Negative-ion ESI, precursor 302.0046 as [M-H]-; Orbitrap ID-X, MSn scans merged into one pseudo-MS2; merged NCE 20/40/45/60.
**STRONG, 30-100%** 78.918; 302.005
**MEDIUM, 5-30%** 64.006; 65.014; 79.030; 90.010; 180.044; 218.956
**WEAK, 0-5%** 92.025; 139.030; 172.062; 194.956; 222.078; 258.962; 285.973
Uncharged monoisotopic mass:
303.0120
Write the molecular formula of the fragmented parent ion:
C12H9BrN5-
Annotate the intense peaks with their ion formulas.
285.973 C11H5BrN5-; 78.918 Br-
How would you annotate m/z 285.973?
C11H5BrN5-
What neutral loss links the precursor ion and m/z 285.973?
CH4
Telltale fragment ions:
78.918 = bromide
Provide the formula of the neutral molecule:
C12H10BrN5
Rings/DBs:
10
Functional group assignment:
benzene ring, pyrazole, pyrimidine, aryl bromide
Identify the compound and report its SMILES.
CNc1ncnc2c1cnn2-c1cccc(Br)c1
